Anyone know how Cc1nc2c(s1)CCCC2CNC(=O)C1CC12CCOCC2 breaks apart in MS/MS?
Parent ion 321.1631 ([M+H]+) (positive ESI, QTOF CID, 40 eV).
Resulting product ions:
(77.0392,21) "C6H5+"
(81.0710,3) "C6H9+"
(91.0548,31) "C7H7+"
(93.0704,30) "C7H9+"
(125.0427,14) "C7H9S+"
(154.0698,14) "C8H12NS+"
(166.0694,100) "C9H12NS+"
(183.0959,47) "C9H15N2S+"
(321.1640,2) "C17H25N2O2S+"
Ion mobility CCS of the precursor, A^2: 178.7
